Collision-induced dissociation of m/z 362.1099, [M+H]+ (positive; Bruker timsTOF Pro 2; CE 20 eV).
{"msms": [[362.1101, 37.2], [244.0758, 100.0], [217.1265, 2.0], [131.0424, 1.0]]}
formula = C13H17F2N5O3S
smiles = O=S(=O)(Cc1ccon1)N1CCN(Cc2nccn2C(F)F)CC1
name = 1-{[1-(difluoromethyl)-1H-imidazol-2-yl]methyl}-4-[(1,2-oxazol-3-yl)methanesulfonyl]piperazine
